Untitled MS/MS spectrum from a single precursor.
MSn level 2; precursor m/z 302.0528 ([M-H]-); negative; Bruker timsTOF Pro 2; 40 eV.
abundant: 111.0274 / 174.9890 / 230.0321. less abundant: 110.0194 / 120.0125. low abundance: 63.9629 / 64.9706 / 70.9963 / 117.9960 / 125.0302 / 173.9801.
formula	C12H17NO4S2
smiles	Cc1cc(C)c(S(=O)(=O)N(CCC(=O)O)C2CC2)s1
